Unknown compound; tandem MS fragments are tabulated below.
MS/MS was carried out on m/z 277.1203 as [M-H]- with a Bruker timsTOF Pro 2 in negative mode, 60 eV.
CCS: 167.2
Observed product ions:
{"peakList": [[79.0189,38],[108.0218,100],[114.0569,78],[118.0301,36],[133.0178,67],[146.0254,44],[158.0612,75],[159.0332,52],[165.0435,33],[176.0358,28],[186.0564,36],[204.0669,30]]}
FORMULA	C14H18N2O4
SMILES	CNC(=O)C1CCCN1C(=O)c1cc(OC)ccc1O
